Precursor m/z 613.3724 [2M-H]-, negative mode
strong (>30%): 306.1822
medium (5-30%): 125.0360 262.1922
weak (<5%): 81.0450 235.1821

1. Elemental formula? C16H25N3O3
2. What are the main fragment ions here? 306.1822 C16H24N3O3-; 262.1922 C15H24N3O-; 125.0360 C5H5N2O2-
3. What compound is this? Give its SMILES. CC(C)CCC1CCCC1NC(=O)c1cc(C(=O)O)nn1C
4. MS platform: Bruker timsTOF Pro 2
5. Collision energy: 40 eV
6. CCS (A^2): 247.8
